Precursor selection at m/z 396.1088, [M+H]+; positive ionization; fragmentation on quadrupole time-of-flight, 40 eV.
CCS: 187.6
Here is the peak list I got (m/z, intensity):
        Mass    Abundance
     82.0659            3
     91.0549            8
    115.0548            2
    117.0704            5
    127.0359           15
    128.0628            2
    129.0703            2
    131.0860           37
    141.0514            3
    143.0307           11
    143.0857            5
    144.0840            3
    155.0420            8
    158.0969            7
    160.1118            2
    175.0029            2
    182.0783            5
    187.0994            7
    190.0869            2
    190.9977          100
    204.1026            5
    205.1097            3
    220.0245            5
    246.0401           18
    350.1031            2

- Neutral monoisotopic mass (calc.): 395.1003
- Formula, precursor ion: C19H20F2NO4S+
- Ion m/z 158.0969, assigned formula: C11H12N+
- Which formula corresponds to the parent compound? C19H19F2NO4S
- RDB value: 10
- Substructure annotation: carboxylic acid; sulfonamide; benzene ring; piperidine; aryl fluoride
- SMILES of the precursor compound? Cc1ccc(S(=O)(=O)N2CCC(C(=O)O)(c3ccccc3)CC2)c(F)c1F
